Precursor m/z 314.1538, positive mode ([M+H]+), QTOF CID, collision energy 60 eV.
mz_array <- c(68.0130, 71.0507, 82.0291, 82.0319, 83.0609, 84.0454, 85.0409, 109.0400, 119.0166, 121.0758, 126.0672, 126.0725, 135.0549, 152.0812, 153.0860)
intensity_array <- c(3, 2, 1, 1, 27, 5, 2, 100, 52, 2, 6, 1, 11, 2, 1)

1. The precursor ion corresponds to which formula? C14H24N3O3S+
2. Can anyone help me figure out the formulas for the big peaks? 135.0549 C7H7N2O+, 126.0672 C5H8N3O+, 119.0166 C4H7O2S+, 109.0400 C5H5N2O+, 83.0609 C4H7N2+
3. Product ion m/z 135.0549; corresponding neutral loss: C7H17NO2S
4. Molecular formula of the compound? C14H23N3O3S
5. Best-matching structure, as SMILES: Cc1c(C(=O)NCC(C)(C)C)cnn1C1CCS(=O)(=O)C1
6. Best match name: N-(2,2-dimethylpropyl)-1-(1,1-dioxo-1lambda6-thiolan-3-yl)-5-methyl-1H-pyrazole-4-carboxamide
